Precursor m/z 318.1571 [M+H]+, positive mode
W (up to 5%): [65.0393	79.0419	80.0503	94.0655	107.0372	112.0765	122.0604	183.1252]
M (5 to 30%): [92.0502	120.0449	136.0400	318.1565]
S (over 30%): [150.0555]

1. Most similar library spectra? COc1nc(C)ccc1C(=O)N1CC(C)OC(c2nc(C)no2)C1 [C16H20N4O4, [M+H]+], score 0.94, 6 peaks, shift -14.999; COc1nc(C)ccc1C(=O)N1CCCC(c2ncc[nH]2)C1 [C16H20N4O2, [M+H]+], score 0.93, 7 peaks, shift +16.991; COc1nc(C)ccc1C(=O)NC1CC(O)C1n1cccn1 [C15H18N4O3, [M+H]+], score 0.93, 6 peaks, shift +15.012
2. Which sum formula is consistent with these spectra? C15H19N5O3
3. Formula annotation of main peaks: 150.0555 C8H8NO2+, 136.0400 C7H6NO2+, 120.0449 C7H6NO+, 92.0502 C6H6N+
4. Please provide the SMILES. COc1nc(C)ccc1C(=O)N1CC(OC)C(c2c[nH]nn2)C1
5. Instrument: Bruker timsTOF Pro 2
6. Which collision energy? 20/40/60 eV combined
7. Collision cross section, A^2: 175.0
